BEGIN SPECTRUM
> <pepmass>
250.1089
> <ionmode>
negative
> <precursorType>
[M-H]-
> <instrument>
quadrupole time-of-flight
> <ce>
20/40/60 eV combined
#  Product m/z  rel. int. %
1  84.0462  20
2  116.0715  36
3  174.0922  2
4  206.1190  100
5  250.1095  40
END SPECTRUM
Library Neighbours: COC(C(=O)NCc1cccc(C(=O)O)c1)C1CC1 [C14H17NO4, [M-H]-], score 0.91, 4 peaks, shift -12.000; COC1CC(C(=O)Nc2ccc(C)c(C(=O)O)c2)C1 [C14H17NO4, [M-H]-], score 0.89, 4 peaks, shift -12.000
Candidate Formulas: C13H17NO4 (+1.7 ppm), C11H19F2NOS (+2.5 ppm), C7H18N5O3P (+5.8 ppm), C14H18FNS (+7.1 ppm), C11H14FN5O (-8.2 ppm); 9 CHNOPSFCl formulas within 10 ppm
Formula: C13H17NO4
Fragments: 206.1190 C12H16NO2-; 116.0715 C5H10NO2-; 84.0462 C4H6NO-
Smiles: COC(C)(C)C(=O)NCc1cccc(C(=O)O)c1
